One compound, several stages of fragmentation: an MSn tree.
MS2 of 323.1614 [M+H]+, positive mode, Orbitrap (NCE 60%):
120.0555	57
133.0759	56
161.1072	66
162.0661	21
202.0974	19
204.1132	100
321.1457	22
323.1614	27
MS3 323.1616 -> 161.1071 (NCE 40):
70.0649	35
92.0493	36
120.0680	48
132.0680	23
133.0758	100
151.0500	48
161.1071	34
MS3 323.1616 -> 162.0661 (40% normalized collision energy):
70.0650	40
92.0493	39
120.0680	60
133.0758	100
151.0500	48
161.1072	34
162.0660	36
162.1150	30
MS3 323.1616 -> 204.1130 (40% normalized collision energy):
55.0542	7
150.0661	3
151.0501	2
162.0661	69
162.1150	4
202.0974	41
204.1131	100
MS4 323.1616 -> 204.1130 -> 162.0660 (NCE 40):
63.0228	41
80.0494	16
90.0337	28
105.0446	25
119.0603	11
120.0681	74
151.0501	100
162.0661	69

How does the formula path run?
C17H19N6O+ -(C7H6N4O)-> C10H13N2+
C17H19N6O+ -(C9H11N3)-> C8H8N3O+
C17H19N6O+ -(C6H5N3)-> C11H14N3O+ -(C3H6)-> C8H8N3O+
Q: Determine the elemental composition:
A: C17H18N6O
Q: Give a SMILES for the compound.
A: O=C(NCc1ccnc(N2CCCC2)c1)c1ccc2nccn2n1
